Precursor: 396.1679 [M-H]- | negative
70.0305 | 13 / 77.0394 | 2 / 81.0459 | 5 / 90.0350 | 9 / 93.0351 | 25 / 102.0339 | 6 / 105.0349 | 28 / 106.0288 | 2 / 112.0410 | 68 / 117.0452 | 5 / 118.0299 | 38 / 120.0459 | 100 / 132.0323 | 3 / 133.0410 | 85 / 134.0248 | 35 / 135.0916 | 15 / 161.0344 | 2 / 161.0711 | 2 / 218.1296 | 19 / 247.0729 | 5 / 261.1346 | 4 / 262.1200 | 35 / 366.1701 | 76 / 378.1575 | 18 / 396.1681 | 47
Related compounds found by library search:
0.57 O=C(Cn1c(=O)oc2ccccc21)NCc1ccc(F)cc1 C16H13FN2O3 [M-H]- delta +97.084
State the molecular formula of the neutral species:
C20H23N5O4
Calculated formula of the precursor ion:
C20H22N5O4-
Which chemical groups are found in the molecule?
amide, lactam, nitro, benzene ring, pyrazole
Annotation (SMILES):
Cn1nccc1C1C(C(=O)NCc2ccccc2[N+](=O)[O-])CCC(=O)N1C1CC1
MS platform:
Bruker timsTOF Pro 2
CE:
20/40/60 eV combined
Collision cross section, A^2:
192.6
